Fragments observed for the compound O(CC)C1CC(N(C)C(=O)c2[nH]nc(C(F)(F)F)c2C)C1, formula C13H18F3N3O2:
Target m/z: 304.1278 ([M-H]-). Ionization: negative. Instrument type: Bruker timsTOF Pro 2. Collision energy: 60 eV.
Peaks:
strong (>30%): 79.0295 80.0498 129.0263 149.0330
medium (5-30%): 109.0198
weak (<5%): 89.0139 106.0651 174.0291
Collision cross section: 183.3
